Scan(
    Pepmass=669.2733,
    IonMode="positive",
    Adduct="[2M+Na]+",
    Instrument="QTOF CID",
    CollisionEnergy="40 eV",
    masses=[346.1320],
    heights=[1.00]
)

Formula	C14H21N5O2S
Rdbe	7
